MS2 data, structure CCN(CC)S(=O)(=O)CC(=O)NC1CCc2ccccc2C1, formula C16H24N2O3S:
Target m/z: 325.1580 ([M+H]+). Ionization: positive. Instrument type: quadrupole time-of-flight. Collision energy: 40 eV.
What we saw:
peak_mz	Height
74.0968	0.034
91.0545	0.262
116.0621	0.057
129.0704	0.067
131.0860	1.000
136.0432	0.059
178.0541	0.038
CCS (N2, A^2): 178.1
